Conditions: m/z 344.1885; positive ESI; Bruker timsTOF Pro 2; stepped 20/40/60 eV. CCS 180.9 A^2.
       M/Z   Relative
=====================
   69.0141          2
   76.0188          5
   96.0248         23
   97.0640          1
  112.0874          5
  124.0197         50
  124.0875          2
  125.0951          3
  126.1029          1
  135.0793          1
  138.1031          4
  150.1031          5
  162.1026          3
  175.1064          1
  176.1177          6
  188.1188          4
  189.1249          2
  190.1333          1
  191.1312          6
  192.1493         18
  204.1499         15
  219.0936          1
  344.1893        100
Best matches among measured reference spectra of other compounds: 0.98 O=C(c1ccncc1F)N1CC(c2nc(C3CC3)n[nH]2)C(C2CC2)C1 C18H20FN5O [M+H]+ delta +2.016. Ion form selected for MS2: [M+H]+. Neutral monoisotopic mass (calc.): 343.1808. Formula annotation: C18H22FN5O. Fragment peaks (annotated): 204.1499 C12H18N3+; 192.1493 C11H18N3+; 176.1177 C10H14N3+; 150.1031 C8H12N3+; 138.1031 C7H12N3+; 124.0197 C6H3FNO+; 112.0874 C5H10N3+; 96.0248 C5H3FN+. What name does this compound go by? 4-[(3R,4R)-3-cyclopropyl-4-[3-(propan-2-yl)-1H-1,2,4-triazol-5-yl]pyrrolidine-1-carbonyl]-3-fluoropyridine. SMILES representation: CC(C)c1n[nH]c(C2CN(C(=O)c3ccncc3F)CC2C2CC2)n1.
